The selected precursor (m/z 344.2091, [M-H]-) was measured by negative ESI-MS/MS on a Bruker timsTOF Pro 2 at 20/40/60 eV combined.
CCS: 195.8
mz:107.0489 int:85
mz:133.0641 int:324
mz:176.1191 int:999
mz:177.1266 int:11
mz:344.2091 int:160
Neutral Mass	345.2165
Formula	C18H27N5O2
Groups	lactam; urea; pyridine; piperidine
Smiles	c1(NC(=O)NCCCN2CCCC2=O)ccc(N2CCCCC2)nc1
